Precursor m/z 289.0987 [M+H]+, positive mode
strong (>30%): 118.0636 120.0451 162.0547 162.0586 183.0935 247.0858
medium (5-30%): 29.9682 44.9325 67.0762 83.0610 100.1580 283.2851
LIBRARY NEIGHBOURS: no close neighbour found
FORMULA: C15H13FN2O3
PRECURSOR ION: C15H14FN2O3+
NEUTRAL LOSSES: C2H2O (ketene) to 247.0858
GROUPS: amide; phenol; benzene ring; aryl fluoride
SMILES: CC(=O)Nc1ccc(C(=O)Nc2ccc(O)cc2F)cc1
INSTRUMENT: Bruker timsTOF Pro 2
COLLISION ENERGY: 20 eV
CCS: 195.0
